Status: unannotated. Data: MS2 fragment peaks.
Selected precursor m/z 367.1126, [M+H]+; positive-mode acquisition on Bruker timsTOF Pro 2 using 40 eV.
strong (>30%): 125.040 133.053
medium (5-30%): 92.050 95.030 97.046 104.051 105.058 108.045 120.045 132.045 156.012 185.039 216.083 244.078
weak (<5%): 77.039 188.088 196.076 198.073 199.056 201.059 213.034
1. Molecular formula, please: C17H19FN2O4S
2. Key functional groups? amide; sulfonamide; benzene ring; aryl fluoride
3. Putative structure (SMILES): CC(C)NS(=O)(=O)c1ccc(NC(=O)COc2cccc(F)c2)cc1
